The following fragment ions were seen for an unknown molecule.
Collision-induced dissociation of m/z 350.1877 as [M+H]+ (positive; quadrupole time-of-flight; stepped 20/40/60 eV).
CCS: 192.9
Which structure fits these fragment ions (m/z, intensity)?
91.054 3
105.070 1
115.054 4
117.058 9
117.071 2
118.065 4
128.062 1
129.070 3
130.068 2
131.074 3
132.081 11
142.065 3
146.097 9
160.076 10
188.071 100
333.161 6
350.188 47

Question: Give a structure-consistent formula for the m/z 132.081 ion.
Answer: C9H10N+
Question: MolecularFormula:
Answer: C21H23N3O2
Question: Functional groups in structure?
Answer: amide, lactam, secondary amine, benzene ring
Question: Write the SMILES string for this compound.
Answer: c1ccc2c(c1)C(CNC(=O)c1ccc3c(c1)CCC(=O)N3C)NCC2
Question: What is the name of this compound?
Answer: 1-methyl-2-oxo-N-[(1,2,3,4-tetrahydroisoquinolin-1-yl)methyl]-1,2,3,4-tetrahydroquinoline-6-carboxamide
